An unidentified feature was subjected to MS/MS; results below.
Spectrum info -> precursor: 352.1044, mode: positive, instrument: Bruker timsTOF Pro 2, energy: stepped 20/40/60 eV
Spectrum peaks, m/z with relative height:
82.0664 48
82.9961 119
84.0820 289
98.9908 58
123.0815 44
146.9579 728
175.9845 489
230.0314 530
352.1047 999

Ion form [M+H]+; neutral M computed as 352.1044 - 1.0073 = 351.0971.
formula_candidates=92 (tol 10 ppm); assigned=C17H21NO3S2; error=+2.4 ppm; rdbe=8
Identify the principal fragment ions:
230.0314 C9H12NO2S2+, loss of C8H10O
175.9845 C5H6NO2S2+, loss of C12H16O
146.9579 C4H3O2S2+, loss of C13H19NO
84.0820 C5H10N+, loss of C12H12O3S2; tetrahydropyridinium (piperidine type)
82.9961 C4H3S+, loss of C13H19NO3S
Cleavage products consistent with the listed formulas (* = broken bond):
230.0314 *C1CCN(S(=O)(=O)c2ccsc2)CC1
146.9579 *S(=O)(=O)c1ccsc1
84.0820 *C1CCN(*)CC1
82.9961 *c1ccsc1
So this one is 4-(2,5-dimethylphenoxy)-1-(thiophene-3-sulfonyl)piperidine, C17H21NO3S2, with SMILES Cc1ccc(C)c(OC2CCN(S(=O)(=O)c3ccsc3)CC2)c1.
